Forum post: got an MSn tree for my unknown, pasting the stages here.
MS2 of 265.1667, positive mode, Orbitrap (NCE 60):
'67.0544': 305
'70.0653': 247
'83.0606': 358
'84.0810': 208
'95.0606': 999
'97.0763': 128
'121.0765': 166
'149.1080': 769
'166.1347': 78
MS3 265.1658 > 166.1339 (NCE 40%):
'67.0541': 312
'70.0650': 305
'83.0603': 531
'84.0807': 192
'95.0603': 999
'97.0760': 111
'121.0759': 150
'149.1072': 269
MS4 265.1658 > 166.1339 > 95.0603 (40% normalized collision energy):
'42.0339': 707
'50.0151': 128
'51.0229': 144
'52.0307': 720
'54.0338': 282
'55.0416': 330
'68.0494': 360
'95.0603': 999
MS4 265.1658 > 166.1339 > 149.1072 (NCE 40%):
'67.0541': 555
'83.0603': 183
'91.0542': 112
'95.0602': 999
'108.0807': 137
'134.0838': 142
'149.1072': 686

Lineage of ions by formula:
C13H21N4O2+ -(C4H5NO2)-> C9H16N3+ -(C4H9N)-> C5H7N2+
C13H21N4O2+ -(C4H5NO2)-> C9H16N3+ -(H3N)-> C9H13N2+
Adduct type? [M+H]+
Formula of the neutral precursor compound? C13H20N4O2
Best-matching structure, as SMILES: CC(=O)NCC(=O)N1CCCCC1c1ccnn1C
